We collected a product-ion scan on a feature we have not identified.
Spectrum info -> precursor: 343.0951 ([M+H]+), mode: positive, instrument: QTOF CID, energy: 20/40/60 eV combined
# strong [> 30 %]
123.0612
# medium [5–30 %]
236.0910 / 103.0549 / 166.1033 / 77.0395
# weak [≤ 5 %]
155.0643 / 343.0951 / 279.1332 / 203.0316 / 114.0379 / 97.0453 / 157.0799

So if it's [M+H]+, the molecule itself is 343.0951 - 1.0073 = 342.0878 Da.
Formula: C15H19FN2O2S2, +1.8 ppm, RDBE 7 (one of 100 candidates at 10 ppm).
Assigned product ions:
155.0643 C7H11N2S+, loss of C8H9FO2S
123.0612 C8H8F+, loss of C7H12N2O2S2
In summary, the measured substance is Cc1ccc(CS(=O)(=O)N(C)CCc2ncc(C)s2)c(F)c1, of composition C15H19FN2O2S2.
